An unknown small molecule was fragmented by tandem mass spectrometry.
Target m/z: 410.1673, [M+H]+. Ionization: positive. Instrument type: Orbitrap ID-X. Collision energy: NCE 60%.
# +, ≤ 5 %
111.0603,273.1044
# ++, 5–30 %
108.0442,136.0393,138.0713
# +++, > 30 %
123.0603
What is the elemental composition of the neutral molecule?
C23H21F2N3O2
Report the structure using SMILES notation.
Cc1cc(CNC(=O)c2cncc(C(=O)NCc3ccc(F)c(C)c3)c2)ccc1F
